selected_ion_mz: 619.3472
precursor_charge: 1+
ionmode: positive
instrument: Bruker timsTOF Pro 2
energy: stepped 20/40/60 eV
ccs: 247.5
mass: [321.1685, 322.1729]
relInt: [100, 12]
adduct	[2M+Na]+
formula	C17H22N4O
fragments	321.1685 C17H22N4NaO+
